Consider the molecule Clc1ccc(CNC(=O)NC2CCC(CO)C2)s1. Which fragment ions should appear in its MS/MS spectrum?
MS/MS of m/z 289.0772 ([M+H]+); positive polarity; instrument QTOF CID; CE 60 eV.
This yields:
{"peakList": [[68.9801, 27], [78.9409, 100], [79.0548, 85, "C6H7+"], [81.0704, 110, "C6H9+"], [87.0003, 170], [94.9955, 77, "C5H3S+"], [96.0033, 57, "C5H4S+"], [130.9721, 1000, "C5H4ClS+"]]}
CCS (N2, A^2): 166.7
